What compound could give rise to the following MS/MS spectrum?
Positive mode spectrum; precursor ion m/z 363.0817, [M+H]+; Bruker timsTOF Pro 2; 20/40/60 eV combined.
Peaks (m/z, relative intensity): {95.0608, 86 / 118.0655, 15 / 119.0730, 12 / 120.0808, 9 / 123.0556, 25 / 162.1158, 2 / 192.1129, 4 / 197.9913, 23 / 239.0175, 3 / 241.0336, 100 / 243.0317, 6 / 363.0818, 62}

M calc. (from [M+H]+): 363.0817 - 1.0073 = 362.0744 Da
The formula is C16H19BrN4O (+0.6 ppm, RDBE 9).
Peak-by-peak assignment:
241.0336 C10H14BrN2+, loss of C6H6N2O
197.9913 C8H9BrN+, loss of C8H11N3O
123.0556 C6H7N2O+, loss of C10H13BrN2
118.0655 C8H8N+, loss of C8H12BrN3O
95.0608 C5H7N2+, loss of C11H13BrN2O
In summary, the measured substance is Cc1cc(CC(=O)N2CCN(c3cccc(Br)c3)CC2)n[nH]1, of composition C16H19BrN4O.
